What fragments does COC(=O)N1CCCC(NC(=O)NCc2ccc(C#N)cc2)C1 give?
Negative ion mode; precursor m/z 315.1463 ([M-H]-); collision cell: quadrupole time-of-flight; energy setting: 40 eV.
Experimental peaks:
# major
102.035 [C7H4N-]
# moderate
157.041 [C9H5N2O-]
# minor
125.072 [C6H9N2O-] 129.045 [C8H5N2-] 117.053
Ion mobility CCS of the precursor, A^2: 181.5
